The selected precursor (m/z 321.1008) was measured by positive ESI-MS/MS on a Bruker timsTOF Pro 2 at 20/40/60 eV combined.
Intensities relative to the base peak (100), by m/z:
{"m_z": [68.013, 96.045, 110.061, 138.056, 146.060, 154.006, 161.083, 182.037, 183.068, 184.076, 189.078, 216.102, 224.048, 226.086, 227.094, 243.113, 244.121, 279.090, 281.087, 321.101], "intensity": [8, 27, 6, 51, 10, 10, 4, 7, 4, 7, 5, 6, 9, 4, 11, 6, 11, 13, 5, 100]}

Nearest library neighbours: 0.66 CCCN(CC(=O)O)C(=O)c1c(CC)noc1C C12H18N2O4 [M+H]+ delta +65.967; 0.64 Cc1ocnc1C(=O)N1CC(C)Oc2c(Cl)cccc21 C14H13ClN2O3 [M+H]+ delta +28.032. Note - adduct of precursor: [M+H]+. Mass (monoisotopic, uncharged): 320.0928. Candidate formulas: C16H17ClN2O3 (+2.4 ppm), C9H20O12 (-6.1 ppm), C14H16ClF3N2O (+10.0 ppm); 75 CHNOPSFCl formulas within 10 ppm. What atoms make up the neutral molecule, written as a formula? C16H17ClN2O3. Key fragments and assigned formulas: 279.090 C14H16ClN2O2+, 138.056 C7H8NO2+, 96.045 C5H6NO+. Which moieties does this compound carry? amide; benzene ring; aryl chloride. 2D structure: CCc1noc(C)c1C(=O)N1CC(C)Oc2c(Cl)cccc21.
